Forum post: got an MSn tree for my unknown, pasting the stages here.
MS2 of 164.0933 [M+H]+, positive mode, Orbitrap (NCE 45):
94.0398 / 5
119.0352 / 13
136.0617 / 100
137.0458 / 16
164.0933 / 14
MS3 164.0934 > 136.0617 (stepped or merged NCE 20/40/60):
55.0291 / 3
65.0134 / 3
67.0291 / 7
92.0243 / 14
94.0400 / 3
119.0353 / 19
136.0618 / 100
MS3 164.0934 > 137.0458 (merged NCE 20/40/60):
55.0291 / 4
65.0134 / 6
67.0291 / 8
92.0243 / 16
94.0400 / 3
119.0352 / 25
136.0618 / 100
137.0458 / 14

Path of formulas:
C7H10N5+ -(C2H4)-> C5H6N5+
1. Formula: C7H9N5
2. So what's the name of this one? 9-Ethyladenine
3. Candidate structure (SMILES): CCn1cnc2c(N)ncnc21
